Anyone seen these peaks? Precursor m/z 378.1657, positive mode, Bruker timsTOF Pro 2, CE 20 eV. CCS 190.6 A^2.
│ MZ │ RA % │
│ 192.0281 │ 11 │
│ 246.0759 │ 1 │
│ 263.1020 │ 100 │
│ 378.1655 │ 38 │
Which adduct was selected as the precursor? [M+H]+
Exact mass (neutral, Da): 377.1573
MolecularFormula: C19H24FN3O2S
Which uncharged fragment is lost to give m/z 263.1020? C5H9NO2
Resolved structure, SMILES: CC(C)C(NCc1csc(-c2ccccc2F)n1)C(=O)N1CCOCC1
